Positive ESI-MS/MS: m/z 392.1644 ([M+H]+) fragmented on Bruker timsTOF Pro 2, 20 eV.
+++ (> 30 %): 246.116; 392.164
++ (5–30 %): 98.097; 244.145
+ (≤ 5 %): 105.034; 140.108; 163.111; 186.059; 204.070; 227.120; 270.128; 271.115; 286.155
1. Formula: C19H25N3O4S
2. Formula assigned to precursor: C19H26N3O4S+
3. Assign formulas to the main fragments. 270.128 C12H20N3O2S+, 246.116 C11H20NO3S+, 244.145 C14H18N3O+, 105.034 C7H5O+, 98.097 C6H12N+
4. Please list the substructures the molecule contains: amide, sulfone, benzene ring
5. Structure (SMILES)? CC(C)S(=O)(=O)CC(=O)N1CCCCCC1c1noc(-c2ccccc2)n1
